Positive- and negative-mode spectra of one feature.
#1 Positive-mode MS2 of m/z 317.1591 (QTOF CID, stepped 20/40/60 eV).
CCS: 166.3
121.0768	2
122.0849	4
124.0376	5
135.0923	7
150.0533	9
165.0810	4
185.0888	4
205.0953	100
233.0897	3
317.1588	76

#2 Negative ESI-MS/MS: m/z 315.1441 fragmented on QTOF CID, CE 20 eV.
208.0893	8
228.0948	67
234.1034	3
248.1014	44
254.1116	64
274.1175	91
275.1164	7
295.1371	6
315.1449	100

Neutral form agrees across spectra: 316.1518 from 317.1591 as [M+H]+; 316.1514 from 315.1441 as [M-H]-.
{"formula": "C14H19F3N4O", "fragments": "from the [M-H]- precursor, 295.1371 C14H17F2N4O-; 274.1175 C12H15F3N3O-; 254.1116 C12H14F2N3O-; 248.1014 C10H13F3N3O-; 208.0893 C10H11FN3O-", "smiles": "Cc1nn(CC(F)(F)F)c(C)c1C(C)C(=O)NC(C)CC#N", "name": "N-(1-cyanopropan-2-yl)-2-[3,5-dimethyl-1-(2,2,2-trifluoroethyl)-1H-pyrazol-4-yl]propanamide"}
